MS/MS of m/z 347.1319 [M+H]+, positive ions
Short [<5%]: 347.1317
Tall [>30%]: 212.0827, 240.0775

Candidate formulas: C13H28Cl2N2O2S (-0.7 ppm), C17H16F2N4O2 (+1.4 ppm), C15H22O9 (-5.1 ppm), C16H24Cl2N2O2 (+9.1 ppm); 82 CHNOPSFCl formulas within 10 ppm
What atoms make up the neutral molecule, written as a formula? C17H16F2N4O2
Q: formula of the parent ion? C17H17F2N4O2+
Which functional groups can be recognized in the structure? amide; lactam; benzene ring; pyrazole
Canonical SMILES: O=C(CN1Cc2c(cnn2-c2ccccc2)C1=O)N1CC(C(F)F)C1
Putative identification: 5-{2-[3-(difluoromethyl)azetidin-1-yl]-2-oxoethyl}-1-phenyl-1H,4H,5H,6H-pyrrolo[3,4-c]pyrazol-4-one
Which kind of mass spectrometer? Bruker timsTOF Pro 2
Energy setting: 20 eV
CCS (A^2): 182.6
